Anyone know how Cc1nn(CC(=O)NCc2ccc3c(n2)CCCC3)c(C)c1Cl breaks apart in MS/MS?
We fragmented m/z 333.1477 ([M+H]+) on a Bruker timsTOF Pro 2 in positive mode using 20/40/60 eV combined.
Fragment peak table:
#mz	I(rel) (%)	label
333.1484	100	C17H22ClN4O+
146.0974	44	C10H12N+
143.0382	26	C6H8ClN2+
161.1085	13
203.1191	12
163.1240	11
171.0330	9	C7H8ClN2O+
105.0709	5
131.0737	4	C9H9N+
144.0818	4	C10H10N+
297.1717	3	C17H21N4O+
116.0272	3
CCS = 183.4
